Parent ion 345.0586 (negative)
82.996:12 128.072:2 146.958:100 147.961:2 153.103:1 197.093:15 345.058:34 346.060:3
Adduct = [M-H]-
Formula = C13H18N2O5S2
Rdbe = 6
Smiles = O=C(O)C1(NC(=O)CN(C)S(=O)(=O)c2cccs2)CCCC1
Instrument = Bruker timsTOF Pro 2
Collision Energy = 20 eV
Ccs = 172.5
